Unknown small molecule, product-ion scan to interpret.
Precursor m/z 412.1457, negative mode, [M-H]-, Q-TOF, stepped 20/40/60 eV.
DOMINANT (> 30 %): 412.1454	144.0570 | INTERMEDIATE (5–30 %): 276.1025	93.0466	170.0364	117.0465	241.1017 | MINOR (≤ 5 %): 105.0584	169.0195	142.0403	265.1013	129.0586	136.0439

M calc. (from [M-H]-): 412.1457 + 1.0073 = 413.1530 Da
My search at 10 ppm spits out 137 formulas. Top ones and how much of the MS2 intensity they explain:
C20H21ClFN7 -0.3 ppm, 100%
C20H20F5N3O +0.8 ppm, 100%
C18H17F2N9O +1.4 ppm, 100%
C20H23N5O3S +2.0 ppm, 100%
C20H23N5O3S and C20H21ClFN7 explain the fragments about equally well. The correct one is C20H23N5O3S (+2.0 ppm, RDBE 12).
Going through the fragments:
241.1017 C11H17N2O2S-, loss of C9H5N3O
170.0364 C9H4N3O-, loss of C11H18N2O2S
144.0570 C8H6N3-, loss of C12H16N2O3S
105.0584 C7H7N-, loss of C13H15N4O3S
Spectrum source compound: CCN(CC)S(=O)(=O)c1cc(NC(=O)c2cnn(-c3cccnc3)c2)ccc1C, C20H23N5O3S.
